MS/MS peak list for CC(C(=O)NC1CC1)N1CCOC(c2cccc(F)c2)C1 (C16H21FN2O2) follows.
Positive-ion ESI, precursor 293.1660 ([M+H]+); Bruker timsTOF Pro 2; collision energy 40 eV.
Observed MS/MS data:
mid, 5-30%: 103.055, 109.046 [C7H6F+], 123.061 [C8H8F+], 135.058, 136.057 [C8H7FN+], 147.061 [C10H8F+], 148.058 [C9H7FN+], 150.072 [C9H9FN+], 178.103 [C11H13FN+]
high, 30-100%: 164.087 [C10H11FN+], 208.114 [C12H15FNO+]
